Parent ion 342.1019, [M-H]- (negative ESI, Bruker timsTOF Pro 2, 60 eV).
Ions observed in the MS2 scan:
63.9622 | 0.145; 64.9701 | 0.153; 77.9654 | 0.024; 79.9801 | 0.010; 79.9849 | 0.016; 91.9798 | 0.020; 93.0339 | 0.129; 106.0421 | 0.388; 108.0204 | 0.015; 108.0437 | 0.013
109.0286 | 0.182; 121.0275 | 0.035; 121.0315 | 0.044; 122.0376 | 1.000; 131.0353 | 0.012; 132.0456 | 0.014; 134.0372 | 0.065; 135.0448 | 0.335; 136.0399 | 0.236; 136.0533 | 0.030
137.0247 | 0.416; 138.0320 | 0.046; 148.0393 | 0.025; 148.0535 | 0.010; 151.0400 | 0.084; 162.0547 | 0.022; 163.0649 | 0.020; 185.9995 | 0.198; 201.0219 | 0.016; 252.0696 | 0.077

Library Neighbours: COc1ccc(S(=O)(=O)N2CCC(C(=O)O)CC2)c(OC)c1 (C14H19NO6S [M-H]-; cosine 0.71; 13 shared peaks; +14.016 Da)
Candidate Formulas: C13H15F2N5O4 (-0.1 ppm), C15H21NO6S (+0.6 ppm), C11H23ClN3O5P (+8.1 ppm), C11H17N7O4S (+8.5 ppm); 66 CHNOPSFCl formulas within 10 ppm
Formula: C15H21NO6S
Fragments: 135.0448 C8H7O2-, 109.0286 C6H5O2-, 106.0421 C7H6O-, 64.9701 HO2S-, 63.9622 O2S-
Smiles: COc1cc(S(=O)(=O)N2CCC(C(=O)O)CC2)c(OC)cc1C
